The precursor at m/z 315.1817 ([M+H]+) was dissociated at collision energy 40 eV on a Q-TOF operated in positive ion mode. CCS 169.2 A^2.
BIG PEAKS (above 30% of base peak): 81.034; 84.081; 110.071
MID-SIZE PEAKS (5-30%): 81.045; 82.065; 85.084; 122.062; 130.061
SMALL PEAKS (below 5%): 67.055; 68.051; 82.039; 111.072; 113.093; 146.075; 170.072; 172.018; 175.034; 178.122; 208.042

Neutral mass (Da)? 314.1743. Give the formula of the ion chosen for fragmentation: C17H23N4O2+. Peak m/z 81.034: C5H5O+. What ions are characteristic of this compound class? 84.081 = tetrahydropyridinium (piperidine type). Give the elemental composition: C17H22N4O2. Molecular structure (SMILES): CN(c1cccnn1)C1CCN(C(=O)CCc2ccco2)CC1.
